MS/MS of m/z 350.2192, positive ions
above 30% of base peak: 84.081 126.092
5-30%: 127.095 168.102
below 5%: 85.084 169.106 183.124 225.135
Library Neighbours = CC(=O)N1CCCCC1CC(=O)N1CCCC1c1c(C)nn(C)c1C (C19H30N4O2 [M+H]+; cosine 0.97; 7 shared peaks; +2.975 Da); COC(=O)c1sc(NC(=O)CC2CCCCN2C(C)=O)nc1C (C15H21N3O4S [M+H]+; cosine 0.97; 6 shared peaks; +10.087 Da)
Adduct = [M+H]+
Formula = C17H27N5O3
Fragments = 168.102 C9H14NO2+, 126.092 C7H12NO+, 84.081 C5H10N+
Diagnostic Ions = 84.081 = tetrahydropyridinium (piperidine type)
Smiles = n1c(CC)n[nH]c1C1CN(C(=O)CC2CCCCN2C(C)=O)CCO1
Instrument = Bruker timsTOF Pro 2
Collision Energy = 40 eV
Ccs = 179.6
